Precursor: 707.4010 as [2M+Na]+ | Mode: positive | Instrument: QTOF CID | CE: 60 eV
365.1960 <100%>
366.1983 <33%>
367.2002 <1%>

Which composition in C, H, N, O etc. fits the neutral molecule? C19H26N4O2. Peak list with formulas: 365.1960 C19H26N4NaO2+.
